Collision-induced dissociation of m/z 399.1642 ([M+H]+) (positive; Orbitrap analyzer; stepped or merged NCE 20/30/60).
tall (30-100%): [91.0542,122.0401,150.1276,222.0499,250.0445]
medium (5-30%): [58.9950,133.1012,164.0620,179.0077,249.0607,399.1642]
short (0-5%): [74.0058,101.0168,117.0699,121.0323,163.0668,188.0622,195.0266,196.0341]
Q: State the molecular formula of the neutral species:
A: C21H23FN4OS
Q: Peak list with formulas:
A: 250.0445 C11H9FN3OS+; 222.0499 C10H9FN3S+; 164.0620 C8H7FN3+; 150.1276 C10H16N+; 91.0542 C7H7+
Q: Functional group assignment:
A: amide, thioether, benzene ring, aryl fluoride
Q: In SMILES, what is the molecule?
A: C(Cc1ccccc1)C(C)NC(=O)C(C)Sc1n[nH]c(-c2ccccc2F)n1
